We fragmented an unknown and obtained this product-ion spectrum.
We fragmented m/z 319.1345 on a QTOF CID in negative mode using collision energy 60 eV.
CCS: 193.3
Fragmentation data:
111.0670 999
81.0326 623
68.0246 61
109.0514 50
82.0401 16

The [M-H]- assignment implies a neutral mass of 319.1345 + 1.0073 = 320.1418 Da.
Tolerance 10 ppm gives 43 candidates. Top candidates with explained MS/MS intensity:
C14H20N6OS -0.5 ppm, 100%
C9H15F3N10 -4.8 ppm, 100%
C19H17FN4 -6.1 ppm, 100%
C10H20N6O6 -8.3 ppm, 100%
C14H20N6OS and C9H15F3N10 explain the fragments about equally well. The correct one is C14H20N6OS (-0.5 ppm, RDBE 8).
Explained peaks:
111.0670 C4H7N4-, loss of C10H12N2OS
109.0514 C4H5N4-, loss of C10H14N2OS
68.0246 C2H2N3-, loss of C12H17N3OS
Which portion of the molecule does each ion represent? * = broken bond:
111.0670 *N(C)Cc1nnc[nH]1
109.0514 *N(C)Cc1nnc[nH]1
68.0246 *c1nnc[nH]1
Result: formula C14H20N6OS, SMILES CN(Cc1nnc[nH]1)C(=O)Nc1ncc(C2CCCCC2)s1
